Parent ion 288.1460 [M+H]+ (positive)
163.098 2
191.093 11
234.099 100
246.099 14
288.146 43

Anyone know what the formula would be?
C14H17N5O2
Resolved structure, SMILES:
CC=CCn1c(=O)c2c(nc3n(C)c(C)cn23)n(C)c1=O
Which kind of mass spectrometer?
Bruker timsTOF Pro 2
Which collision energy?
20 eV
CCS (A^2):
163.7
